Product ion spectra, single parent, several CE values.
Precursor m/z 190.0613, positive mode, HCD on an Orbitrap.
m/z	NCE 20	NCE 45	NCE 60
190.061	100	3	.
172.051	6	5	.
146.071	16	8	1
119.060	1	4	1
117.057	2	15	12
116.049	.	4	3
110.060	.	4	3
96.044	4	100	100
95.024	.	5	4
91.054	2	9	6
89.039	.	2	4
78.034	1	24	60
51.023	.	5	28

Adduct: [M+H]+
Fragments: 146.071 C8H8N3+; 78.034 C5H4N+
Formula: C9H7N3O2
Smiles: O=C(O)c1cnn(-c2ccccn2)c1
